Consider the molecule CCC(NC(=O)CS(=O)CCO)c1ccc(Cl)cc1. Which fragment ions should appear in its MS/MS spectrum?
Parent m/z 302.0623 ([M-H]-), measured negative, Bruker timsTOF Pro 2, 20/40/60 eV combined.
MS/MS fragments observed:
(266.042 : 2)
(222.070 : 2)
(210.069 : 100)
(182.037 : 4)
(181.030 : 8)
(111.001 : 3)
(77.007 : 3)
Collision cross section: 169.5
